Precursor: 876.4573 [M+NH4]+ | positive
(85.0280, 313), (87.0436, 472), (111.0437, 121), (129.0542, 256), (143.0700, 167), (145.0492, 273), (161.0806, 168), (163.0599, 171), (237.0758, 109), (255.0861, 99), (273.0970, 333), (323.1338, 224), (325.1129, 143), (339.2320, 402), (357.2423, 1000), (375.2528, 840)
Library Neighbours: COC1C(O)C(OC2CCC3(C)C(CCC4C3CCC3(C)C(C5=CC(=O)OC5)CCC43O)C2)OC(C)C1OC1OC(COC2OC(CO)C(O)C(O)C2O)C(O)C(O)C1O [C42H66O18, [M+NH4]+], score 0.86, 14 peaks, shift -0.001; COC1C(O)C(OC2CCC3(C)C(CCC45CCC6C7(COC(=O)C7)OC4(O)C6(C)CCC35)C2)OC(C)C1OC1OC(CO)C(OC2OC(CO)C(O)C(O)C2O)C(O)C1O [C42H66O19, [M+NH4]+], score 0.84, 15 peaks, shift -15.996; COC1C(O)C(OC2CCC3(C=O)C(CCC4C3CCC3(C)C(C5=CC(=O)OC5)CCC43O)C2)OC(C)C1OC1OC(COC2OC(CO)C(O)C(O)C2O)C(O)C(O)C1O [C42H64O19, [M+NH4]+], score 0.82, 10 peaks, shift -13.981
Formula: C42H66O18
Fragments: 375.2528 C23H35O4+, 357.2423 C23H33O3+, 87.0436 C4H7O2+
Class: Steroid lactones
Smiles: COC1CC(OC2CCC3(C)C(CCC4C3CCC3(C)C(C5=CC(=O)OC5)C(O)CC43O)C2)OC(C)C1OC1OC(COC2OC(CO)C(O)C(O)C2O)C(O)C(O)C1O
Instrument: Orbitrap ID-X
Collision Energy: NCE 20
